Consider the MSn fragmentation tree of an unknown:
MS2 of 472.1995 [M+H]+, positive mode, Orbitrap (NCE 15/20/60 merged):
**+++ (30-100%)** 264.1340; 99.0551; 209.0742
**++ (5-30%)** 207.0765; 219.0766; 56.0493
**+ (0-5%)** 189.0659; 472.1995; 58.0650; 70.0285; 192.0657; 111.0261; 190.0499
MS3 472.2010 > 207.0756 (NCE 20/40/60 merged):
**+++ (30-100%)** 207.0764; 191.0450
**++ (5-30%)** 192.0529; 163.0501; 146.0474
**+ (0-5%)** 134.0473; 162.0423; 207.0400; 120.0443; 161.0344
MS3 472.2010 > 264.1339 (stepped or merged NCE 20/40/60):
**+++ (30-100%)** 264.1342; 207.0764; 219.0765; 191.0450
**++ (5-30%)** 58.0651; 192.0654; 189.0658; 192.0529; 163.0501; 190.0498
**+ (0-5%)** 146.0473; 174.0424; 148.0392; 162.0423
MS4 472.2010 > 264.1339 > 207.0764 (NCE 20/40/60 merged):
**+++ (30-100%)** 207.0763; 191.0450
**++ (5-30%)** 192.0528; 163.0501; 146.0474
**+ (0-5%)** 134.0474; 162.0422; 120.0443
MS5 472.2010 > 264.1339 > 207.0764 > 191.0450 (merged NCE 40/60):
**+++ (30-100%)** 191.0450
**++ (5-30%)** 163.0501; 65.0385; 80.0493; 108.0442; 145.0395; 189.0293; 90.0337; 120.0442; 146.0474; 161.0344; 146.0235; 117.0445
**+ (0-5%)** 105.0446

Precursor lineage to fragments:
C23H30N5O4S+ -(C13H19N3OS)-> C10H11N2O3+
C23H30N5O4S+ -(C10H12N2OS)-> C13H18N3O3+ -(C3H7N)-> C10H11N2O3+ -(CH4)-> C9H7N2O3+
formula: C23H29N5O4S
smiles: CCN(Cc1nc2cc(OC)c(OC)cc2c(=O)[nH]1)C(=O)NCCN1CCc2sccc2C1
